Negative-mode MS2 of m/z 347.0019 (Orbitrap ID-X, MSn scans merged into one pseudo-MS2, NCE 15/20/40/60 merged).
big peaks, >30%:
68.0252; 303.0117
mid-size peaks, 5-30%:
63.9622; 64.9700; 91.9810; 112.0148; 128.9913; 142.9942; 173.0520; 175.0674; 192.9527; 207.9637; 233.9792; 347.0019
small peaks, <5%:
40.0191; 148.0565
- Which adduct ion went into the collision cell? [M-H]-
- Molecular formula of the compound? C11H10ClFN4O4S
- What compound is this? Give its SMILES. C(=O)(O)c1cn(CCNS(=O)(=O)c2ccc(F)c(Cl)c2)nn1
